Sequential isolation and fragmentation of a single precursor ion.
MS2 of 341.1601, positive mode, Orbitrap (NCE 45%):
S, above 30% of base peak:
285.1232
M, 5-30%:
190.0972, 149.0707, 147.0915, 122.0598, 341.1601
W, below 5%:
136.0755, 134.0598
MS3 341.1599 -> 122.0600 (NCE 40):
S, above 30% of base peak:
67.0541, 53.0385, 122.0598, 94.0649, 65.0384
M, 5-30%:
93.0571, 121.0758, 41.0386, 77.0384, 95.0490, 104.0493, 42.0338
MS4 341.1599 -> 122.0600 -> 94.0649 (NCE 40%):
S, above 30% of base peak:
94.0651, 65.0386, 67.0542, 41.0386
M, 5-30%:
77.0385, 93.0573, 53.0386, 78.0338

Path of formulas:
C18H21N4O3+ -(C11H13N3O2)-> C7H8NO+ -(CO)-> C6H8N+
Which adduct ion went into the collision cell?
[M+H]+
Deduce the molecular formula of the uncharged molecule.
C18H20N4O3
Annotation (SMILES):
COc1ccc(NC(=O)Cn2c(C)cc(-c3nnc(C)o3)c2C)cc1
